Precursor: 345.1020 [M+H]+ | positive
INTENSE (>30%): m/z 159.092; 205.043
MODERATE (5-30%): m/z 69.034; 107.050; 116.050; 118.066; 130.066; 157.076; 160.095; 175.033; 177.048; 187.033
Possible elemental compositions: C16H16N4O3S (+1.2 ppm), C9H18F5N2O4P (+6.7 ppm), C13H26Cl2N2S2 (+9.5 ppm); 94 CHNOPSFCl formulas within 10 ppm
Neutral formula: C16H16N4O3S
In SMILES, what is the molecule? Cc1ccccc1-n1ccnc1S(=O)(=O)Cc1noc(C2CC2)n1
Which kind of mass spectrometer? Bruker timsTOF Pro 2
Which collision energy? 40 eV
CCS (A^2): 175.1
